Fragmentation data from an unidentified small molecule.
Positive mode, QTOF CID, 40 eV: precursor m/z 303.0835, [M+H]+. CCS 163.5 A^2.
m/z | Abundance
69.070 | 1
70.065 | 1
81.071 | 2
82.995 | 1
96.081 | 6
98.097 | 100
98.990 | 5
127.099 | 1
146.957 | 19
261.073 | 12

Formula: C12H18N2O3S2
Smiles: c1ccsc1S(=O)(=O)NCC1CCN(C(C)=O)CC1
Name: N-[(1-acetylpiperidin-4-yl)methyl]thiophene-2-sulfonamide
